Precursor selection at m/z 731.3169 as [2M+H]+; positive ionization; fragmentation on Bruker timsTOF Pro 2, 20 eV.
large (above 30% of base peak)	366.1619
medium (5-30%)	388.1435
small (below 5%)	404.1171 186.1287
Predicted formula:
C21H20FN3O2
Inferred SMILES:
NC(=O)c1cc(NC(=O)c2cccn2C(C)Cc2ccccc2)ccc1F
